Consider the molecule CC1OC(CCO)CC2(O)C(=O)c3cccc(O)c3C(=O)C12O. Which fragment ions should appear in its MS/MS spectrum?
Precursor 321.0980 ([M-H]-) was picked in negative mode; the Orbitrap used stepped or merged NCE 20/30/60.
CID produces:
Mass  rel_int  assignment
145.0293  17  C9H5O2-
159.0449  30  C10H7O2-
161.0243  28  C9H5O3-
163.0038  18  C8H3O4-
173.0242  25  C10H5O3-
173.0604  19  C11H9O2-
187.0398  41  C11H7O3-
189.0189  96  C10H5O4-
190.0269  32  C10H6O4-
191.0348  25  C10H7O4-
200.0111  21  C11H4O4-
201.0553  58  C12H9O3-
203.0711  17  C12H11O3-
204.0424  58  C11H8O4-
205.0502  33  C11H9O4-
219.0659  41  C12H11O4-
229.0500  100  C13H9O4-
247.0604  79  C13H11O5-
259.0602  24  C14H11O5-
321.0964  88  C16H17O7-
